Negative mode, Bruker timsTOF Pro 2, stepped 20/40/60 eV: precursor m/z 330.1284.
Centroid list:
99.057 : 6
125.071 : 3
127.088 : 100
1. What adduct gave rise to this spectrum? [M-H]-
2. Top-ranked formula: C17H21N3O2S
3. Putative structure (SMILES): C1CC(C(=O)NC)N(C(=O)NCCc2csc3ccccc23)C1
